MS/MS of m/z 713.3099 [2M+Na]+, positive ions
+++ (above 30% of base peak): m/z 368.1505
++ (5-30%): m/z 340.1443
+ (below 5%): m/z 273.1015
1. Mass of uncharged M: 345.1601
2. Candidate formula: C17H20FN5O2
3. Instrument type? Bruker timsTOF Pro 2
4. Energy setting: 40 eV
5. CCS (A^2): 268.5
